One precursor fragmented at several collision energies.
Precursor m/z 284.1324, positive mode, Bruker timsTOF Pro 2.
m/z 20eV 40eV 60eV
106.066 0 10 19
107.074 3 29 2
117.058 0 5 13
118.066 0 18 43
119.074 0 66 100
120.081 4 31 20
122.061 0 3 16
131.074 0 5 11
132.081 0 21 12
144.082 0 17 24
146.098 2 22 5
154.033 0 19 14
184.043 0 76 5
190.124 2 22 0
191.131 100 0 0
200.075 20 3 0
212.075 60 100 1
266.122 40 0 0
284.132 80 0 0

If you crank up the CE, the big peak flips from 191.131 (C12H17NO+) to 119.074 (C8H9N+).
Q: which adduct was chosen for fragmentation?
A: [M+H]+
Q: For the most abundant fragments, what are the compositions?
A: 266.122 C14H20NO2S+, 212.075 C10H14NO2S+, 200.075 C9H14NO2S+, 191.131 C12H17NO+, 190.124 C12H16NO+, 184.043 C8H10NO2S+, 154.033 C7H8NOS+, 146.098 C10H12N+
Q: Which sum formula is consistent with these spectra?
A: C14H21NO3S
Q: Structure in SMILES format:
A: CCS(=O)(=O)c1ccc(N(C)CC2CCOC2)cc1
